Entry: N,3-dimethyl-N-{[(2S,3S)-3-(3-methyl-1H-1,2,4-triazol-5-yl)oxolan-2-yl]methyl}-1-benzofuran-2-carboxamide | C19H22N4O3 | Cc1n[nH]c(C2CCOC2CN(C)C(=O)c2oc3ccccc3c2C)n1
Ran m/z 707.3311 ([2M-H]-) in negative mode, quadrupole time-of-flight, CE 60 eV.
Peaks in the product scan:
m/e;norm. int.;label
353.161;1.00;C19H21N4O3-
188.073;0.64;C11H10NO2-
131.050;0.63;C9H7O-
134.072;0.23;C7H8N3-
136.089;0.10;C7H10N3-
190.051;0.07;
